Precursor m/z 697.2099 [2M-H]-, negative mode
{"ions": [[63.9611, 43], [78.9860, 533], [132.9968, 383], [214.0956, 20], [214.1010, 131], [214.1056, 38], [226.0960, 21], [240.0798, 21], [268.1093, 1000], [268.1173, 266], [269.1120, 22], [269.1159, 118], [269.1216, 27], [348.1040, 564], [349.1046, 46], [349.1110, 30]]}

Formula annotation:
C16H19N3O4S
Q: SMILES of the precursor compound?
CCc1cc(=O)[nH]c(-c2cccc(NC(=O)CCS(C)(=O)=O)c2)n1
Instrument:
Bruker timsTOF Pro 2
Energy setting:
60 eV
Collision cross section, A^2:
256.6
